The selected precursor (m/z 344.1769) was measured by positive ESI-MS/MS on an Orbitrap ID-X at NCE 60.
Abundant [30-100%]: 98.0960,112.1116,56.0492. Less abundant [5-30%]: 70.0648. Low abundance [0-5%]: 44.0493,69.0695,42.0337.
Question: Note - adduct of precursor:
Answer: [M+H]+
Question: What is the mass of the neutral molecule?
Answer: 343.1696
Question: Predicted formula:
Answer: C19H22FN3O2
Question: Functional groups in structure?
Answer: amide; benzene ring; piperidine; pyrimidine; aryl fluoride
Question: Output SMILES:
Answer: Cc1cc(OCC(=O)N2CCC(C)CC2)nc(-c2ccc(F)cc2)n1
Question: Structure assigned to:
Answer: 2-{[2-(4-FLUOROPHENYL)-6-METHYLPYRIMIDIN-4-YL]OXY}-1-(4-METHYLPIPERIDIN-1-YL)ETHAN-1-ONE
